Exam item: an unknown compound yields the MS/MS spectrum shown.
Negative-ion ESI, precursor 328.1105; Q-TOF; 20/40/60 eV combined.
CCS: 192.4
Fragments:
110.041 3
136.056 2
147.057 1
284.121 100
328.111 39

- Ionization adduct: [M-H]-
- Neutral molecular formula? C17H16FN3O3
- Substructures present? carboxylic acid, amide, aniline nitrogen, benzene ring, pyridine, piperazine, aryl fluoride
- Name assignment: 5-[4-(3-fluorophenyl)piperazine-1-carbonyl]pyridine-2-carboxylic acid
- Identify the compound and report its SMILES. O=C(O)c1ccc(C(=O)N2CCN(c3cccc(F)c3)CC2)cn1
